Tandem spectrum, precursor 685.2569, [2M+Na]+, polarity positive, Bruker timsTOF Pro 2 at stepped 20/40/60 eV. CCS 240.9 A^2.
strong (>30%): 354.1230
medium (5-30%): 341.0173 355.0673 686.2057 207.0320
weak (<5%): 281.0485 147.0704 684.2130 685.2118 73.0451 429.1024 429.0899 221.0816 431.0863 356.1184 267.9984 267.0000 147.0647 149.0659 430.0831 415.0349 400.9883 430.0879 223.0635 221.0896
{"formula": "C14H19F2N3O4", "smiles": "COC1CC(c2nc(C)no2)N(C(=O)C(F)(F)C2(O)CCC2)C1"}
